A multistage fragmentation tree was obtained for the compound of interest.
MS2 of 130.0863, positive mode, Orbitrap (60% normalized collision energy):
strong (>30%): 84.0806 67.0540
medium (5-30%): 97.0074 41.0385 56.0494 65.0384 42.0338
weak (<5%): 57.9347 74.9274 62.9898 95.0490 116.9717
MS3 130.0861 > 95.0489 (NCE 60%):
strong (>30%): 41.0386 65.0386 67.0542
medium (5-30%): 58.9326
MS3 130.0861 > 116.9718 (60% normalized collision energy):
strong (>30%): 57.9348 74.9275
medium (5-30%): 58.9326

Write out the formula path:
C6H12NO2+ -(H5NO)-> C6H7O+
Question: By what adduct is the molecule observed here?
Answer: [M+H]+
Question: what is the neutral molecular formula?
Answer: C6H11NO2
Question: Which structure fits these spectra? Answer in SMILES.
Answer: NC1(C(=O)O)CCCC1
Question: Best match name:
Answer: cycloleucine
